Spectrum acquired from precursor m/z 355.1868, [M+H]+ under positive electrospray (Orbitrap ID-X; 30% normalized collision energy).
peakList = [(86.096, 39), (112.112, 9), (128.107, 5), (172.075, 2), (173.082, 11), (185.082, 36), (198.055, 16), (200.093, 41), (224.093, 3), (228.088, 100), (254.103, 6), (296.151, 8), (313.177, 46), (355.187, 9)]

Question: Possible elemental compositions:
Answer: C18H22N6O2 (-2.5 ppm), C20H25F3O2 (-3.2 ppm), C19H31O2PS (+3.6 ppm), C12H27ClN6O4 (+3.6 ppm), C15H31FN2O2S2 (-4.4 ppm); 26 CHNOPSFCl formulas within 5 ppm
Question: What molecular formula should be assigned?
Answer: C18H22N6O2
Question: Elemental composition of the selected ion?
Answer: C18H23N6O2+
Question: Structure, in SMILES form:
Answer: CC(=O)NC(CC(C)C)c1nc(Cc2nncn2-c2ccccc2)no1
Question: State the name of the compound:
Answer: N-[(1S)-3-methyl-1-{3-[(4-phenyl-4H-1,2,4-triazol-3-yl)methyl]-1,2,4-oxadiazol-5-yl}butyl]acetamide
